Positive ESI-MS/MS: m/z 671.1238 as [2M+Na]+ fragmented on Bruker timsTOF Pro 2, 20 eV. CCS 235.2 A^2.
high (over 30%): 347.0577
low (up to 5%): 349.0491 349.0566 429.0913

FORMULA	C16H12N4O2S
